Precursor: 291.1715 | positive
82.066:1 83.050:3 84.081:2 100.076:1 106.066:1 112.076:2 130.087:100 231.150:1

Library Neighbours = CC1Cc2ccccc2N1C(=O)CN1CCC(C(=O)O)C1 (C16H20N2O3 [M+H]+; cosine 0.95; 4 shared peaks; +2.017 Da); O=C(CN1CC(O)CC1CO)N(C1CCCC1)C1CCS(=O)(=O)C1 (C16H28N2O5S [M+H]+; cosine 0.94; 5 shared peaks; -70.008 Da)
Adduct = [M+H]+
Neutral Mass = 290.1630
Formula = C16H22N2O3
Fragments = 130.087 C6H12NO2+
Smiles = O=C(CN1CC(O)CC1CO)N1CCCc2ccccc21
Instrument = Bruker timsTOF Pro 2
Collision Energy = 40 eV
